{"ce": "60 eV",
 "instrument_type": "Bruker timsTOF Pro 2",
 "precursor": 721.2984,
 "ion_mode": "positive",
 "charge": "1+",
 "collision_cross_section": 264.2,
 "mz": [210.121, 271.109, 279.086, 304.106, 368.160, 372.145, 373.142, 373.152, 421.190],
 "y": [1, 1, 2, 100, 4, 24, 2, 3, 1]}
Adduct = [2M+Na]+
Formula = C19H19N5O2
Smiles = O=C(CCn1cccn1)Nc1ccc(NC(=O)Nc2ccccc2)cc1
